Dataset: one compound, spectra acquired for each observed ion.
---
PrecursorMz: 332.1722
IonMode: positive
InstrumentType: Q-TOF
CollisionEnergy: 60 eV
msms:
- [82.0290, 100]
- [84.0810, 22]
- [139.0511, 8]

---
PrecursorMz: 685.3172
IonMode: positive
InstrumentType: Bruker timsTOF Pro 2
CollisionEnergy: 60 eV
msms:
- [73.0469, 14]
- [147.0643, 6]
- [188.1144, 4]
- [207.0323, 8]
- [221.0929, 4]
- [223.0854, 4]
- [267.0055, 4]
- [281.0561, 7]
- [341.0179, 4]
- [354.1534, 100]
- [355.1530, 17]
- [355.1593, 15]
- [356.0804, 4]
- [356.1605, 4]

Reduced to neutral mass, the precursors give 331.1649 from 332.1722 as [M+H]+, 331.1640 from 685.3172 as [2M+Na]+.
Formula: C16H21N5O3
Fragments: from the [M+H]+ precursor, 139.0511 C6H7N2O2+, 84.0810 C5H10N+, 82.0290 C4H4NO+
Smiles: c1(=O)n(CC(=O)N2CCCC(n3cc(C)cn3)C2)ccc(=O)n1C
Name: 3-methyl-1-{2-[3-(4-methyl-1H-pyrazol-1-yl)piperidin-1-yl]-2-oxoethyl}-1,2,3,4-tetrahydropyrimidine-2,4-dione
